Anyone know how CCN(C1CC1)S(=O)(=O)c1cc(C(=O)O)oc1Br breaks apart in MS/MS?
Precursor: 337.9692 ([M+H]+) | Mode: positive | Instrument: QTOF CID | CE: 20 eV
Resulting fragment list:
Moderate, 5-30%: 70.067 [C4H8N+]
Major, 30-100%: 337.970 [C10H13BrNO5S+], 85.090 [C5H11N+], 84.082 [C5H10N+]
CCS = 158.3
